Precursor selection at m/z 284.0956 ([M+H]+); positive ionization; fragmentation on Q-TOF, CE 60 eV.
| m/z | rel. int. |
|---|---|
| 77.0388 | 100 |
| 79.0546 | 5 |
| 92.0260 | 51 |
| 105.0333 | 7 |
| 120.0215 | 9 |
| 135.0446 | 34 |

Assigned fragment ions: 135.0446 C8H7O2+; 120.0215 C7H4O2+; 105.0333 C7H5O+; 92.0260 C6H4O+; 79.0546 C6H7+; 77.0388 C6H5+. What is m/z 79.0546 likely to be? C6H7+. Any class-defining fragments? 135.0446 = methylenedioxybenzyl or methoxybenzoyl, 105.0333 = benzoyl, 77.0388 = phenyl. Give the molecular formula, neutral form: C13H17NO4S. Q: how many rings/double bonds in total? 6. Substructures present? carboxylic acid; amide; methoxy; thioether; benzene ring. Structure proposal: COc1ccccc1C(=O)NC(CCSC)C(=O)O.
